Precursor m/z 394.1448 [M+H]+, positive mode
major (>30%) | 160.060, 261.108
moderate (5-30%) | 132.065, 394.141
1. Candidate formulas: C10H23Cl2F2N9O (+1.2 ppm), C14H23N3O10 (-2.1 ppm), C10H19F4N7O5 (-2.2 ppm), C17H24N5O2PS (-3.3 ppm), C17H29FNO2PS2 (+3.5 ppm); 63 CHNOPSFCl formulas within 5 ppm
2. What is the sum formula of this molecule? C14H23N3O10
3. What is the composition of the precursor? C14H24N3O10+
4. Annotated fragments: 261.108 C10H17N2O6+, 160.060 C6H10NO4+, 132.065 C5H10NO3+
5. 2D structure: O=C(O)CN(CCN(CC(=O)O)CC(=O)O)CCN(CC(=O)O)CC(=O)O
6. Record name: Pentetic acid
7. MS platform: Orbitrap ID-X
8. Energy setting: NCE 20
